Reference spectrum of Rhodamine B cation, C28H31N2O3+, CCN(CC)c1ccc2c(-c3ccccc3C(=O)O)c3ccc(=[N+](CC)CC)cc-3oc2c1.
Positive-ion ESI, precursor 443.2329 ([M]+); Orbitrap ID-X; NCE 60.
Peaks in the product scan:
355.1063 | 4
371.1448 | 3
385.1669 | 6 C25H23NO3+
399.1707 | 100 C25H23N2O3+
413.1863 | 8 C26H25N2O3+
443.2331 | 28 C28H31N2O3+
